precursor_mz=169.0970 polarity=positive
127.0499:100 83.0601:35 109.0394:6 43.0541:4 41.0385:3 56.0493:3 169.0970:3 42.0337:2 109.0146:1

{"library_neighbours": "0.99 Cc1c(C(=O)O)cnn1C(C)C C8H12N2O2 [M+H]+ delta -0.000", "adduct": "[M+H]+", "neutral_mass": "168.0899", "candidate_formulas": "C8H12N2O2 (-0.9 ppm)", "formula": "C8H12N2O2", "fragments": "127.0499 C5H7N2O2+, 109.0394 C5H5N2O+, 83.0601 C4H7N2+, 43.0541 C3H7+, 41.0385 C3H5+", "smiles": "Cc1nn(C(C)C)cc1C(=O)O", "instrument": "Orbitrap ID-X", "collision_energy": "NCE 30"}
